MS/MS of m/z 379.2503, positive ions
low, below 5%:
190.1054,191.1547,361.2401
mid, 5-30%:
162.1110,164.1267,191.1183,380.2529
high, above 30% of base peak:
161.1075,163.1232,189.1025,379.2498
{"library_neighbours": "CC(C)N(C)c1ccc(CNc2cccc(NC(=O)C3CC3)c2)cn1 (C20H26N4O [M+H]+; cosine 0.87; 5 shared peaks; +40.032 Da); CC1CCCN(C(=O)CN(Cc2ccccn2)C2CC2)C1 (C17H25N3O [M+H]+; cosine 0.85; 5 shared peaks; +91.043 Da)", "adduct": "[M+H]+", "neutral_mass": "378.2420", "formula": "C23H30N4O", "fragments": "191.1183 C11H15N2O+; 189.1025 C11H13N2O+; 163.1232 C10H15N2+; 161.1075 C10H13N2+", "rdbe": "11", "groups": "amide, tertiary amine, benzene ring, pyridine, piperazine", "smiles": "Cc1ccccc1CN1CCN(C(=O)CN(Cc2ccccn2)C2CC2)CC1", "name": "2-{cyclopropyl[(pyridin-2-yl)methyl]amino}-1-{4-[(2-methylphenyl)methyl]piperazin-1-yl}ethan-1-one", "instrument": "Bruker timsTOF Pro 2", "collision_energy": "20 eV", "ccs": "202.8"}
